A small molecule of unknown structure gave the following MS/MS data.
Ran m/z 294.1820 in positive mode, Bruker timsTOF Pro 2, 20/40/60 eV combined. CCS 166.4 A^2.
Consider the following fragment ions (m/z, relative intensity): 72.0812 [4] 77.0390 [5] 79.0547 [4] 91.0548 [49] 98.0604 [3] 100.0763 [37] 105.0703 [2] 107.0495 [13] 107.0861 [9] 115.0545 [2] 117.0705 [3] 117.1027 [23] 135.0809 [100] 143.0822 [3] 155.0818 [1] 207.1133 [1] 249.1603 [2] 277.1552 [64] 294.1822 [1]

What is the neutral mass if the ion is [M+H]+? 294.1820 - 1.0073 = 293.1747 Da.
Against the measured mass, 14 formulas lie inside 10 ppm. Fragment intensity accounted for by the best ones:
C15H23N3O3 +2.7 ppm, 100%
C10H24ClN7O +5.6 ppm, 42%
C9H24N7O2P +6.2 ppm, 47%
C8H20FN9O2 +7.9 ppm, 78%
Formula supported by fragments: C15H23N3O3, +2.7 ppm, RDBE 6.
Product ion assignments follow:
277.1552 C15H21N2O3+, loss of ammonia (H3N)
135.0809 C9H11O+, loss of C6H13N3O2
117.1027 C5H13N2O+, loss of C10H11NO2
100.0763 C5H10NO+, loss of C10H14N2O2
91.0548 C7H7+, loss of C8H17N3O3; benzyl/tropylium
Best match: c1cccc(CNC(=O)NCC(C)(C)C(N)=O)c1OCC [C15H23N3O3]
